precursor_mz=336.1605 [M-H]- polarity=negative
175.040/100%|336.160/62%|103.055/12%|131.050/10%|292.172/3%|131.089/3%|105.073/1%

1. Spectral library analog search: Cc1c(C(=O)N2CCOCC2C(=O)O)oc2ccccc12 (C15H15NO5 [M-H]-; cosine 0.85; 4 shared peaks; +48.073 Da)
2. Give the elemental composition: C21H23NO3
3. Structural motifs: carboxylic acid, amide, benzene ring
4. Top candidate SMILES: Cc1cccc(CC2CN(C(=O)CC(C(=O)O)c3ccccc3)C2)c1
5. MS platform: Bruker timsTOF Pro 2
6. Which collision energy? 20 eV
7. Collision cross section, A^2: 187.7
